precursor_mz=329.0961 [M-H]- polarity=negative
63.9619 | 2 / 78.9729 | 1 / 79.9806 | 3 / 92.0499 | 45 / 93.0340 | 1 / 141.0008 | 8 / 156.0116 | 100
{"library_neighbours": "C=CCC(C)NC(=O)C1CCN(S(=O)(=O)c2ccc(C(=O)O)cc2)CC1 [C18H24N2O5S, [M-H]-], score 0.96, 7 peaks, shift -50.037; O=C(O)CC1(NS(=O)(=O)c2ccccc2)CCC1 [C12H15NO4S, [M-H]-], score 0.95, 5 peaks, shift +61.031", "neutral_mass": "330.1038", "formula": "C17H18N2O3S", "groups": "lactam; sulfonamide; benzene ring", "smiles": "O=C1CC(CNS(=O)(=O)c2ccccc2)CN1c1ccccc1", "instrument": "Orbitrap ID-X", "collision_energy": "NCE 60%"}
